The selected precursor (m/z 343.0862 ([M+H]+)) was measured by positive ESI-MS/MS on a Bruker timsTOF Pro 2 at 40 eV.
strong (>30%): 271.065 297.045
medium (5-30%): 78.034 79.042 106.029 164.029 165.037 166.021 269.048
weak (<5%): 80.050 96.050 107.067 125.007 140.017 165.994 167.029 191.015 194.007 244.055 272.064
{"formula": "C16H14N4O3S", "groups": "amide; carbamate; benzene ring; pyridine; thiazole", "smiles": "CCOC(=O)Nc1nc2ccc(NC(=O)c3ccncc3)cc2s1", "name": "ethyl N-[6-(pyridine-4-amido)-1,3-benzothiazol-2-yl]carbamate"}
